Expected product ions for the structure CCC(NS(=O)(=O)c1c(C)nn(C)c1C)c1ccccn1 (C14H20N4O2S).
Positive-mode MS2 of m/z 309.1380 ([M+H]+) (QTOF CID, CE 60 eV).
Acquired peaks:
65.039, Intensität 4
77.039, Intensität 4
78.034, Intensität 24
80.050, Intensität 6
91.055, Intensität 5
92.050, Intensität 100
94.065, Intensität 3
103.055, Intensität 2
109.076, Intensität 4
111.092, Intensität 26
118.065, Intensität 14
120.081, Intensität 94
CCS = 169.1
